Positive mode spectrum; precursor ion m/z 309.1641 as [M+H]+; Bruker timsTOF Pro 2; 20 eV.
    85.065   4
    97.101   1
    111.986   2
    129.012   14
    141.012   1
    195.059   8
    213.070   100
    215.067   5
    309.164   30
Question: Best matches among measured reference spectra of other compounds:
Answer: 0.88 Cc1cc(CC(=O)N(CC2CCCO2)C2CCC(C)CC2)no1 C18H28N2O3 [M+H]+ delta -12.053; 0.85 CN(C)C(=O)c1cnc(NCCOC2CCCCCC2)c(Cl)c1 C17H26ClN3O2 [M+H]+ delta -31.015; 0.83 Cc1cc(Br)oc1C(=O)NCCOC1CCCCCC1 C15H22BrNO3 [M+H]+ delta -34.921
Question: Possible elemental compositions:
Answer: C16H24N2O2S (+3.2 ppm), C8H20F4N6O2 (-5.1 ppm), C11H25ClN6S (+5.9 ppm), C9H21FN8OS (+8.2 ppm); 27 CHNOPSFCl formulas within 10 ppm
Question: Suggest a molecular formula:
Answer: C16H24N2O2S
Question: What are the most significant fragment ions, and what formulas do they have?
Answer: 213.070 C9H13N2O2S+; 195.059 C9H11N2OS+; 129.012 C4H5N2OS+
Question: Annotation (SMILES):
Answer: CC1CCC(N(CC2CCCO2)C(=O)c2cscn2)CC1
